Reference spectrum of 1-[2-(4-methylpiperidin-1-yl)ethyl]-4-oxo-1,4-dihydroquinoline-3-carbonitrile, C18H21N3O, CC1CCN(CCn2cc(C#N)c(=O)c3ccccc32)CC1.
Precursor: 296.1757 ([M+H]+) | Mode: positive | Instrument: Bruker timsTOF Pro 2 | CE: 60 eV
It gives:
126.129 (100, C8H16N+), 84.082 (91, C5H10N+), 98.097 (91, C6H12N+), 171.056 (40, C10H7N2O+), 115.055 (40), 77.040 (26, C6H5+), 197.072 (23, C12H9N2O+), 130.066 (22, C9H8N+)
